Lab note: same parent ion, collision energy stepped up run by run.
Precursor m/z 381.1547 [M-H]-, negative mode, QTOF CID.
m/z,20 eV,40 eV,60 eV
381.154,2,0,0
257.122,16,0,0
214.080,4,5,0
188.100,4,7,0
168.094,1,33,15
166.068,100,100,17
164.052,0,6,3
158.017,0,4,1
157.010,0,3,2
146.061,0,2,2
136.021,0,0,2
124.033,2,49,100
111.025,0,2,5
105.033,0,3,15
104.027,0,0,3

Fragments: 257.122 C11H15F2N4O-, 168.094 C8H11FN3-, 166.068 C9H9FNO-, 105.033 C7H5O-
Formula: C18H21F3N4O2
Smiles: CC(C)Cn1cc(NC(=O)N2CCOc3cc(F)ccc3C2)c(C(F)F)n1
